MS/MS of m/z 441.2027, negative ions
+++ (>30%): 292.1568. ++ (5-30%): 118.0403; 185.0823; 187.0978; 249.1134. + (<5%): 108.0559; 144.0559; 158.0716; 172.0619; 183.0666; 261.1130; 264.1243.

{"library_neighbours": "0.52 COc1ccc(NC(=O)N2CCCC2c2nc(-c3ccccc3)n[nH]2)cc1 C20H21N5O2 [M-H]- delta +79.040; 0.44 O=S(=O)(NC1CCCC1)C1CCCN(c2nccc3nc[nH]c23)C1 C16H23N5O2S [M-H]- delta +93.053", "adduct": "[M-H]-", "formula": "C25H26N6O2", "class": "Benzenoids / Benzene and substituted derivatives", "smiles": "COc1ccc(NC(=O)N2CCC3(C2)Nc2cccnc2N=C3NCc2ccccc2)cc1", "instrument": "Orbitrap ID-X", "collision_energy": "stepped or merged NCE 15/20/60"}
